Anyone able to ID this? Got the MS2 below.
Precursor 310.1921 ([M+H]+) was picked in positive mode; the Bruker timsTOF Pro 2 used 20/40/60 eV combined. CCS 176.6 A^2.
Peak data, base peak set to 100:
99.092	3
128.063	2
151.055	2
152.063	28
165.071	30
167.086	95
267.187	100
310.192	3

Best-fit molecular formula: C19H23N3O. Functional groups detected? tertiary amine; urea; benzene ring. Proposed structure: NC(=O)N1CCCN(Cc2cccc(-c3ccccc3)c2)CC1. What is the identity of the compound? 4-({[1,1'-biphenyl]-3-yl}methyl)-1,4-diazepane-1-carboxamide.
